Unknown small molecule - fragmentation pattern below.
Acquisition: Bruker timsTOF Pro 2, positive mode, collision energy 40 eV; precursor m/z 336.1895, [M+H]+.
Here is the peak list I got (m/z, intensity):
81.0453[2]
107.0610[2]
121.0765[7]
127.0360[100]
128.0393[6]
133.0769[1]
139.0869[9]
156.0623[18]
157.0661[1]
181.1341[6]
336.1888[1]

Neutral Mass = 335.1809
Precursor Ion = C18H24F2N3O+
Formula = C18H23F2N3O
Rdbe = 8
Groups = alcohol; tertiary amine; benzene ring; pyrrolidine; pyrazole; aryl fluoride
Smiles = CC(C)n1cc(C2CN(Cc3cccc(F)c3F)CC2CO)cn1
